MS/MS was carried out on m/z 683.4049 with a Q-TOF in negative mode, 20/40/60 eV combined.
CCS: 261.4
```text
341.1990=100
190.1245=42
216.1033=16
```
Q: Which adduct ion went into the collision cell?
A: [2M-H]-
Q: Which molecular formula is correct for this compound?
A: C19H26N4O2
Q: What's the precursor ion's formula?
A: C38H51N8O4-
Q: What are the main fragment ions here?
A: 341.1990 C19H25N4O2-, 216.1033 C13H14NO2-, 190.1245 C12H16NO-
Q: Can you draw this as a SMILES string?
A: c1cc(CC2CCCCN2C(=O)Nc2c(C)nn(C)c2C)ccc1O
